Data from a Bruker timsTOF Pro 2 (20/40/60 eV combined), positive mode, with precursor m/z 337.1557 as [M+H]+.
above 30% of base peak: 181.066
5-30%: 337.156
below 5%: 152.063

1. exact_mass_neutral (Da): 336.1474
2. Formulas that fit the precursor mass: C14H26Cl2N4O (+0.2 ppm), C20H20N2O3 (+3.1 ppm), C17H24N2O3S (-7.0 ppm); 52 CHNOPSFCl formulas within 10 ppm
3. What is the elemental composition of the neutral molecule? C20H20N2O3
4. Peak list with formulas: 181.066 C13H9O+
5. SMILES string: CN1CCCC(NC(=O)C2c3ccccc3Oc3ccccc32)C1=O
